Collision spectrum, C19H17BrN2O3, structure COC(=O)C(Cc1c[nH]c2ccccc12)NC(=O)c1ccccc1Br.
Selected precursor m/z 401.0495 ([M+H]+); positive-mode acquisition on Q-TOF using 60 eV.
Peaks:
154.949 100 C6H4Br+
182.945 78 C7H4BrO+
130.066 15 C9H8N+
160.076 11 C10H10NO+
170.060 11 C11H8NO+
115.054 9 C9H7+
142.065 7 C10H8N+
75.023 5 C6H3+
145.052 4 C9H7NO+
143.073 4 C10H9N+
76.030 3 C6H4+
144.045 3 C9H6NO+
118.065 3 C8H8N+
CCS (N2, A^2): 176.1
